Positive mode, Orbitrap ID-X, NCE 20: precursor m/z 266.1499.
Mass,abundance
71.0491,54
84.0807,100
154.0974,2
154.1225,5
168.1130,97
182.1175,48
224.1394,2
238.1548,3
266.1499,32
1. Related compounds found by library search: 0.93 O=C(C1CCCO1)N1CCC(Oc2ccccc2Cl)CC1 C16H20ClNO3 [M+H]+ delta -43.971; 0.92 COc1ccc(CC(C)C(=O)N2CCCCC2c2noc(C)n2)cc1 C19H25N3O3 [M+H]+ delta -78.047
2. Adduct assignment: [M+H]+
3. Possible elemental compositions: C13H19N3O3 (-0.1 ppm), C11H21F2N3S (+0.7 ppm), C8H20ClN7O (+3.2 ppm), C7H20N7O2P (+3.8 ppm), C10H20FN3O4 (-4.4 ppm)
4. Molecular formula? C13H19N3O3
5. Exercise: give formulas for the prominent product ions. 182.1175 C10H16NO2+; 168.1130 C8H14N3O+; 154.1225 C9H16NO+; 84.0807 C5H10N+; 71.0491 C4H7O+
6. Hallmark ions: 84.0807 = tetrahydropyridinium (piperidine type)
7. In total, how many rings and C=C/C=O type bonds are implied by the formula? 6
8. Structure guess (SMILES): C1COC(C(=O)N2CCCCC2c2noc(C)n2)C1
